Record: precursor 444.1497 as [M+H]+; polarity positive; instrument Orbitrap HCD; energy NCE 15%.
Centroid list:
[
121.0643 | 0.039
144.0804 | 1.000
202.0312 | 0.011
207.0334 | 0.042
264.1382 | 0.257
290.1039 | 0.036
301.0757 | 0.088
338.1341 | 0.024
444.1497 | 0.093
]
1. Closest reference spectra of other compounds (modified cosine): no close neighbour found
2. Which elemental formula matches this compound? C24H21N5O2S
3. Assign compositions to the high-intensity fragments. 290.1039 C16H12N5O+; 207.0334 C8H7N4OS+; 144.0804 C10H10N+; 121.0643 C8H9O+
4. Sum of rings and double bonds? 17
5. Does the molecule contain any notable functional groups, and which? methoxy, thioether, benzene ring, indole, pyrimidine
6. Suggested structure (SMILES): COc1cccc(CSc2nc3nccnc3c(=O)n2CCc2c[nH]c3ccccc23)c1
7. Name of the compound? 3-[2-(1H-INDOL-3-YL)ETHYL]-2-[(3-METHOXYBENZYL)SULFANYL]-4(3H)-PTERIDINONE
